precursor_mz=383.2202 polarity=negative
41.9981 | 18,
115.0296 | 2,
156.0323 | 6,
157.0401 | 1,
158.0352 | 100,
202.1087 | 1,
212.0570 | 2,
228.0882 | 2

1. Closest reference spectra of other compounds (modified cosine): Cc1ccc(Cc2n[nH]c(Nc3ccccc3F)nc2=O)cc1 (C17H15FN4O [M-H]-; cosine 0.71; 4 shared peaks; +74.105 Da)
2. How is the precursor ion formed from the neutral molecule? [M-H]-
3. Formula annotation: C20H28N6O2
4. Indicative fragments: 41.9981 = cyanate
5. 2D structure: CN(C)c1ncn(-c2cccc(NC(=O)N3CCC(C4CCOCC4)C3)c2)n1
6. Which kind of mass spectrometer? Orbitrap ID-X
7. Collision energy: NCE 60
